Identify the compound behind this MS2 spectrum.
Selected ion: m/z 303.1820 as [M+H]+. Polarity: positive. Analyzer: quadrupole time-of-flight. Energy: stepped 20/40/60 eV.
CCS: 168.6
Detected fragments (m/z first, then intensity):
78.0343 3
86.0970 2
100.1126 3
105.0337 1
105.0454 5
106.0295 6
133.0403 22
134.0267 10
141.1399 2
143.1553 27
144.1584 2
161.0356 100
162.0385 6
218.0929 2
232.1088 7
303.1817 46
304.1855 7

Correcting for [M+H]+, the parent compound comes out at 303.1820 - 1.0073 = 302.1747 Da.
Formula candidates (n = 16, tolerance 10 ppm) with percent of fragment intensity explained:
C9H22N10S -0.8 ppm, 74%
C16H22N4O2 +1.5 ppm, 88%
C11H23ClN8 +4.3 ppm, 85%
Formula C16H22N4O2 matches the most product ion signal (+1.5 ppm, 8 rings plus double bonds).
Which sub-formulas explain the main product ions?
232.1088 C12H14N3O2+, loss of C4H9N
161.0356 C8H5N2O2+, loss of C8H18N2
143.1553 C8H19N2+, loss of C8H4N2O2
133.0403 C7H5N2O+, loss of C9H18N2O
105.0454 C6H5N2+, loss of C10H18N2O2
78.0343 C5H4N+, loss of C11H19N3O2
Pieces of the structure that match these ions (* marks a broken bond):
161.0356 *C(=O)c1cc(-c2ccoc2)n[nH]1
143.1553 *N1CCCN(C)CC1CC
133.0403 *c1cc(-c2ccoc2)n[nH]1
Our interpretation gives 2-ethyl-1-[3-(furan-3-yl)-1H-pyrazole-5-carbonyl]-4-methyl-1,4-diazepane (C16H22N4O2): CCC1CN(C)CCCN1C(=O)c1cc(-c2ccoc2)n[nH]1
